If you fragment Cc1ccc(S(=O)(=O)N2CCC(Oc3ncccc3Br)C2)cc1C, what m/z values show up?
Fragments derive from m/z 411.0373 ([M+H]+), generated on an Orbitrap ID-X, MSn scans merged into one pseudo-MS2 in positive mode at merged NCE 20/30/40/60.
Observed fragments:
77.0385	51
79.0541	57
105.0697	89
133.0758	54
169.0316	80
173.9548	100
238.0895	86
411.0368	45
